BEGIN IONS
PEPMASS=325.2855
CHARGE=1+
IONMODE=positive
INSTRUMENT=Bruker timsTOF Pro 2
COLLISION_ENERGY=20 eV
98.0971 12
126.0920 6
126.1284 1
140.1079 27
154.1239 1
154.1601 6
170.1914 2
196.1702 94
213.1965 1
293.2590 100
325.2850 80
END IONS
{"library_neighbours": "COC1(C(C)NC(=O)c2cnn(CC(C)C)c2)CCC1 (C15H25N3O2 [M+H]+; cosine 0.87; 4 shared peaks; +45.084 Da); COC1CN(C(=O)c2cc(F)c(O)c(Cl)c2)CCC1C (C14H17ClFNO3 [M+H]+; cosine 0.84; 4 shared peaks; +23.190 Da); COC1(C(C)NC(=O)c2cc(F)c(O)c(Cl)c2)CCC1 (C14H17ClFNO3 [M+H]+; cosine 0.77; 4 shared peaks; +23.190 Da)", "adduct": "[M+H]+", "formula": "C19H36N2O2", "fragments": "293.2590 C18H33N2O+, 196.1702 C12H22NO+, 154.1601 C10H20N+, 140.1079 C8H14NO+, 98.0971 C6H12N+", "neutral_losses": "CH4O (methanol) to 293.2590", "smiles": "COCC1(CCNC(=O)N2CCC(CC(C)(C)C)C2(C)C)CC1"}
